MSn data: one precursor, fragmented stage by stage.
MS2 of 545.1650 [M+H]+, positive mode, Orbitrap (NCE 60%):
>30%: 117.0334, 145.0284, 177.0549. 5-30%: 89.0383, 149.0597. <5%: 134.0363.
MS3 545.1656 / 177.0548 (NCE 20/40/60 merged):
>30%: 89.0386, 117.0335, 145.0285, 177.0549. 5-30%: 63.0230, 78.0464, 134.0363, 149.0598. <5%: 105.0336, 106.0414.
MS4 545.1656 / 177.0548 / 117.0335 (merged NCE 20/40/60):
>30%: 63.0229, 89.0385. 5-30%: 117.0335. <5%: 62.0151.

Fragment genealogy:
C27H29O12+, minus C17H20O9 gives C10H9O3+, minus C2H4O2 gives C8H5O+
- Identify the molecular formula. C27H28O12
- Translate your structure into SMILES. COc1cc(C=CC(=O)OC2CC(O)(C(=O)O)CC(O)C2OC(=O)C=Cc2ccc(O)c(OC)c2)ccc1O
- Name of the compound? 4,5-Diferuloylquinic acid
- Which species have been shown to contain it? Artemisia annua
